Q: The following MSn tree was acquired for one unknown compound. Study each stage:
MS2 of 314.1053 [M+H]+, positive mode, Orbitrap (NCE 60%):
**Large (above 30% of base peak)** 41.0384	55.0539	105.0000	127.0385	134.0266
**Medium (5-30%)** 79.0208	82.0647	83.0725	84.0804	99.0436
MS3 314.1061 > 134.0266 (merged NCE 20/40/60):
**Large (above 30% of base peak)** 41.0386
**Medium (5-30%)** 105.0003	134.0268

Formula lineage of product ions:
C14H20NO5S+ -(C10H12O3)-> C4H8NO2S+
Question: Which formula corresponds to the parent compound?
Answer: C14H19NO5S
Question: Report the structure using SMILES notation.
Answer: Cc1cc(OC2CCN(S(=O)(=O)C3CC3)CC2)cc(=O)o1
